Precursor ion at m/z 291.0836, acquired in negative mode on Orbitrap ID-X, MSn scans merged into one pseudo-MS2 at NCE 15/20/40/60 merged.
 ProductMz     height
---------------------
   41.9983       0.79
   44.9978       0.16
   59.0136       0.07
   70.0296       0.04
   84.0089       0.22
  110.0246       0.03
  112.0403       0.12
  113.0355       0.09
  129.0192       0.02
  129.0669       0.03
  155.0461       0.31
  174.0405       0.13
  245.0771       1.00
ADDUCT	[M+HCOO]-
NEUTRAL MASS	246.0852
CANDIDATE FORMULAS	C9H14N2O6 (+0.9 ppm), C10H18N2OS2 (-2.7 ppm), C10H10N6O2 (-4.6 ppm); 12 CHNOPSFCl formulas within 5 ppm
FORMULA	C9H14N2O6
DIAGNOSTIC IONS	41.9983 = cyanate
SMILES	O=C1CCN(C2OC(CO)C(O)C2O)C(=O)N1
NAME	5,6-Dihydrouridine
